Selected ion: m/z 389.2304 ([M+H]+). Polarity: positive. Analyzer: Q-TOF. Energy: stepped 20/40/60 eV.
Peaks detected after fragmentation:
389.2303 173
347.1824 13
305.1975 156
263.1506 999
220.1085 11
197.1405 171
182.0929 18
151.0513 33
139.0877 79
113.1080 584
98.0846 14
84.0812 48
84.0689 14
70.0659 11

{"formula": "C19H28N6O3", "groups": "tertiary amine; urea; pyridine; piperazine", "smiles": "Cc1noc(C(C)N2CCN(C(=O)NCc3ccnc(OC(C)C)c3)CC2)n1", "name": "4-[1-(3-methyl-1,2,4-oxadiazol-5-yl)ethyl]-N-{[2-(propan-2-yloxy)pyridin-4-yl]methyl}piperazine-1-carboxamide"}
